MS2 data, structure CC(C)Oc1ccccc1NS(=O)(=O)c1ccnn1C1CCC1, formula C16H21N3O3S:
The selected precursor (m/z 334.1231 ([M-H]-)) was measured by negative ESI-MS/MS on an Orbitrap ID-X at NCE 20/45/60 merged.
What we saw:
m/z 67.0296; 45 [C3H3N2-] / 81.0327; 12 / 107.0372; 9 [C6H5NO-] / 119.0497; 4 [C8H7O-] / 121.0766; 9 [C7H9N2-] / 155.9995; 4 [C5H4N2O2S-] / 185.0385; 15 [C7H9N2O2S-] / 198.0667; 8 / 199.0745; 16 / 227.1059; 4 / 291.0679; 15 [C13H13N3O3S-] / 334.1227; 100 [C16H20N3O3S-]
